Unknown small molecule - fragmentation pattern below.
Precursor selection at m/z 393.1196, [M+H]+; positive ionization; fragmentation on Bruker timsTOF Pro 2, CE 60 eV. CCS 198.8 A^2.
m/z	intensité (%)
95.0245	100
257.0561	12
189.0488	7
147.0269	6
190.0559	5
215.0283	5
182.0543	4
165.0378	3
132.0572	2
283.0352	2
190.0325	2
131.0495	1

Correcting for [M+H]+, the parent compound comes out at 393.1196 - 1.0073 = 392.1123 Da.
166 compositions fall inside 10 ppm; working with C18H18F2N4O2S (+1.2 ppm; RDBE 11).
Candidate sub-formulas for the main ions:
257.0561 C11H11F2N2OS+, loss of C7H8N2O
190.0559 C10H10N2S+, loss of C8H9F2N2O2
95.0245 C4H3N2O+, loss of C14H16F2N2OS
Annotation: Cc1sc(NC(=O)c2ccnn2C(C)C)nc1-c1ccc(OC(F)F)cc1, C18H18F2N4O2S
